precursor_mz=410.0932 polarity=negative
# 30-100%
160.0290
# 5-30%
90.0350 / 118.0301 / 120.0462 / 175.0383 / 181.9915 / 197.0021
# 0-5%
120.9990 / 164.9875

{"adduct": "[M-H]-", "candidate_formulas": "C19H17N5O4S (+0.9 ppm), C18H22ClN3O4S (-3.6 ppm), C16H19Cl2N7O2 (+6.7 ppm); 201 CHNOPSFCl formulas within 10 ppm", "formula": "C19H17N5O4S", "fragments": "197.0021 C7H5N2O3S-", "smiles": "O=c1[nH]c(=O)c2cc(S(=O)(=O)NCc3cccc(Cn4ccnc4)c3)ccc2[nH]1", "instrument": "Bruker timsTOF Pro 2", "collision_energy": "60 eV", "ccs": "184.8"}
